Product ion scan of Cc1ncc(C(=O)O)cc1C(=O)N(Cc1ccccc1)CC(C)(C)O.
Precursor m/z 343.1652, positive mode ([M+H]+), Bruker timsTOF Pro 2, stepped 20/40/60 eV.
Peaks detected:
91.0544	292	C7H7+
136.0399	267	C7H6NO2+
164.0348	340	C8H6NO3+
166.0504	364	C8H8NO3+
178.1231	109	C11H16NO+
219.0770	113	C11H11N2O3+
343.1664	999	C19H23N2O4+
CCS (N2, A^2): 181.0
